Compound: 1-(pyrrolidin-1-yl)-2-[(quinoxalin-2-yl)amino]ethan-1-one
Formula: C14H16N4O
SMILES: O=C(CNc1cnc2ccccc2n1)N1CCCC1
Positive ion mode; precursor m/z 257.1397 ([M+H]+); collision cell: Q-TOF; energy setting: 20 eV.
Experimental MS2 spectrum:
LARGE (above 30% of base peak): 158.0717 [C9H8N3+]; 186.0668 [C10H8N3O+] | MEDIUM (5-30%): 72.0809 [C4H10N+] | SMALL (below 5%): 257.1401 [C14H17N4O+]
Collision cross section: 159.4
